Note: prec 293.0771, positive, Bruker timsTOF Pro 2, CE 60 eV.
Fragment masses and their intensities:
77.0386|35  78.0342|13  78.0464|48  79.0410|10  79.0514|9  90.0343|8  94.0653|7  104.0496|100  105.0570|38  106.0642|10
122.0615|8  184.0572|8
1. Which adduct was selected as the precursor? [M+H]+
2. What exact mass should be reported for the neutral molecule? 292.0693
3. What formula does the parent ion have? C11H15F2N2O3S+
4. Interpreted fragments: 105.0570 C7H7N+, 104.0496 C7H6N+, 78.0464 C6H6+
5. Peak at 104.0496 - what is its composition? C7H6N+
6. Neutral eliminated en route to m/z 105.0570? C4H8F2NO3S
7. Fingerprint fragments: 77.0386 = phenyl
8. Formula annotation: C11H14F2N2O3S
9. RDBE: 5
10. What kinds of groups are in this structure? amide, sulfonamide, benzene ring
11. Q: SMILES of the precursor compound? CN(C(=O)C(F)F)c1ccc(S(=O)(=O)N(C)C)cc1
12. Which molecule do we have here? N-[4-(dimethylsulfamoyl)phenyl]-2,2-difluoro-N-methylacetamide
